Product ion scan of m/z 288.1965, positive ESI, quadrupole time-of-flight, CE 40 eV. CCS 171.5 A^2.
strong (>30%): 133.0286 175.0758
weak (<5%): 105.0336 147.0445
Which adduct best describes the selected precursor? [M+H-H2O]+
Candidate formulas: C18H27NO3 (+2.3 ppm), C13H28ClN5O (+5.1 ppm), C13H25F2N5O (-9.6 ppm); 10 CHNOPSFCl formulas within 10 ppm
Formula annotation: C18H27NO3
Fragment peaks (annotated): 175.0758 C11H11O2+; 133.0286 C8H5O2+
Rings/DBs: 6
Detected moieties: amide, alcohol, benzene ring
Chemical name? N-[(3S)-2-hydroxy-2,4-dimethylpentan-3-yl]-3,3-dimethyl-2,3-dihydro-1-benzofuran-7-carboxamide
Propose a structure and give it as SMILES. CC(C)C(NC(=O)c1cccc2c1OCC2(C)C)C(C)(C)O
